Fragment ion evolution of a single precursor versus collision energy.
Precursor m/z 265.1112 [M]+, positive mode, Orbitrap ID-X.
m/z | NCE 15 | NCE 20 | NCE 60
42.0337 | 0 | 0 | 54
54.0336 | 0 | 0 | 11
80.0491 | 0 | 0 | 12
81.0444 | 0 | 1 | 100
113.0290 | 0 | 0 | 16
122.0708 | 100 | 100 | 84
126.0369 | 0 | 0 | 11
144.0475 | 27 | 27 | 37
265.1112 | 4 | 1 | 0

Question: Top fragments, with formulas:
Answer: 144.0475 C6H10NOS+; 126.0369 C6H8NS+; 122.0708 C6H8N3+; 113.0290 C5H7NS+
Question: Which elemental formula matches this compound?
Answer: C12H17N4OS+
Question: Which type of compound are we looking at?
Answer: Pyrimidines and pyrimidine derivatives
Question: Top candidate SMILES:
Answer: Nc1nc(C)ncc1C[n+]1csc(CCO)c1C
Question: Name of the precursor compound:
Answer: thiamine
Question: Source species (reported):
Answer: Escherichia coli, Homo sapiens, Trigonella foenum-graecum and others
